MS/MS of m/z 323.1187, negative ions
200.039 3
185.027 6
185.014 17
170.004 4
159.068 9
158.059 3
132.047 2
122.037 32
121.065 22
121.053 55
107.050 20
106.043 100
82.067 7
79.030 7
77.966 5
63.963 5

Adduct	[M-H]-
Neutral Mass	324.1256
Candidate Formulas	C8H19F3N4O6 (+0.9 ppm), C14H20N4O3S (+1.1 ppm), C11H21ClF4N2O2 (+9.9 ppm); 49 CHNOPSFCl formulas within 10 ppm
Formula	C14H20N4O3S
Precursor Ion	C14H19N4O3S-
Fragments	121.065 C8H9O-; 121.053 C5H5N4-; 106.043 C5H4N3-
Smiles	CCn1nnc(C)c1CNS(=O)(=O)c1ccc(OC)cc1C
Instrument	Bruker timsTOF Pro 2
Collision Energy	60 eV
Ccs	176.4
